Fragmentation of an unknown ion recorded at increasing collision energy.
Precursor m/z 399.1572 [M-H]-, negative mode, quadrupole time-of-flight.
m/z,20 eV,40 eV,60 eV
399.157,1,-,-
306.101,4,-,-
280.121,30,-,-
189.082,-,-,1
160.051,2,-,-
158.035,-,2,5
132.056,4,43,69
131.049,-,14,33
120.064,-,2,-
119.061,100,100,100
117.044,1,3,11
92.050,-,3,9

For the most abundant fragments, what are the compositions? 280.121 C15H14N5O-; 132.056 C7H6N3-; 119.061 C7H7N2-; 117.044 C7H5N2-. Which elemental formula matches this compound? C22H20N6O2. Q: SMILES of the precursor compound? O=C(Nc1ccccc1)Nc1ccc(-c2noc(C3CCc4cn[nH]c4C3)n2)cc1.
